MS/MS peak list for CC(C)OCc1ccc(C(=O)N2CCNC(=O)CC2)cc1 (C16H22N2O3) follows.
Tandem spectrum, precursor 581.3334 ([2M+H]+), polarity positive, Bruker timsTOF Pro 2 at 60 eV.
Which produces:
  177.092   100
  135.045   18
  231.114   9
  91.055   5
  119.050   3
Ion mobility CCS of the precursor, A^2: 229.7
